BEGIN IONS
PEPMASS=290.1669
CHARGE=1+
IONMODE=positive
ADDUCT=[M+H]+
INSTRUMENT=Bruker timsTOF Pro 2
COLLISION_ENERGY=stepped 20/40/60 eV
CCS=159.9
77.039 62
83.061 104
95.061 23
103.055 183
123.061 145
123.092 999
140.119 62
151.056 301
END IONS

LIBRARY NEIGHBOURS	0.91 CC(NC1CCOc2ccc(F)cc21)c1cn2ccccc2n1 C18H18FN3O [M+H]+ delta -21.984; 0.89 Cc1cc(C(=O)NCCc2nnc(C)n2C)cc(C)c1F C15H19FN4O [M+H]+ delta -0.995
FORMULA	C16H20FN3O
FRAGMENTS	151.056 C9H8FO+, 140.119 C7H14N3+, 123.061 C8H8F+, 103.055 C8H7+, 83.061 C4H7N2+
SMILES	CCC(NC1CCOc2ccc(F)cc21)c1nccn1C
NAME	6-fluoro-N-[1-(1-methyl-1H-imidazol-2-yl)propyl]-3,4-dihydro-2H-1-benzopyran-4-amine
